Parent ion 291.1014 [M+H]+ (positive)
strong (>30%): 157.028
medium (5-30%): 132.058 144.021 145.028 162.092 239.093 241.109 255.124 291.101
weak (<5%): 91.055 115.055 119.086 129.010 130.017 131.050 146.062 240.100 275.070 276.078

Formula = C14H15ClN4O
Fragments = 255.124 C14H15N4O+, 241.109 C13H13N4O+, 162.092 C10H12NO+, 157.028 C5H6ClN4+, 145.028 C4H6ClN4+
Smiles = COc1cccc2c1CCN(c1ncnc(N)c1Cl)C2
Instrument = Bruker timsTOF Pro 2
Collision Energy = 40 eV
Ccs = 167.8
